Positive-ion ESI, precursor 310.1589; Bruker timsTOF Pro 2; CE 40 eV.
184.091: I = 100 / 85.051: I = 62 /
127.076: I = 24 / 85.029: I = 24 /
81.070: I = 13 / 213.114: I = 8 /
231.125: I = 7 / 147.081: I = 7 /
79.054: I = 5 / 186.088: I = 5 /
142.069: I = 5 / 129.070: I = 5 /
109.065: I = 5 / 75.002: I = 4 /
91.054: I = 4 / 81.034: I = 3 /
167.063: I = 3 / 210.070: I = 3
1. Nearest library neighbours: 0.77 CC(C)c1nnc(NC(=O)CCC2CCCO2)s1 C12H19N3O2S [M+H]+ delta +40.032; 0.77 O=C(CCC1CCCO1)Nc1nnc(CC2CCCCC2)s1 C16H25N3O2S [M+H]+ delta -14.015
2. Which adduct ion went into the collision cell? [M+H]+
3. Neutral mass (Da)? 309.1511
4. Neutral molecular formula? C15H23N3O2S
5. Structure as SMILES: O=C(CCC1CCCO1)Nc1nnc(C2CCCCC2)s1
